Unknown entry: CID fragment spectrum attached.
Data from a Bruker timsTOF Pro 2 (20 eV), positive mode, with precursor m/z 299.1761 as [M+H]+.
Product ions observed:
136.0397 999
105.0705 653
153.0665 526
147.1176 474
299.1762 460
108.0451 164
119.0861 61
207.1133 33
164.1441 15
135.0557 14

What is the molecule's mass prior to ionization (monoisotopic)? 298.1681
Precursor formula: C18H23N2O2+
Label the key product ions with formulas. 207.1133 C11H15N2O2+; 153.0665 C7H9N2O2+; 147.1176 C11H15+; 136.0397 C7H6NO2+; 119.0861 C9H11+; 108.0451 C6H6NO+
Any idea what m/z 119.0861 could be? C9H11+
Q: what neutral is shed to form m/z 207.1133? C7H8
Formula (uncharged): C18H22N2O2
IHD? 9
Q: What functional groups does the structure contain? amide; benzene ring
Annotation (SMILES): Cc1cccc(C(C)(C)CNC(=O)c2conc2C2CC2)c1
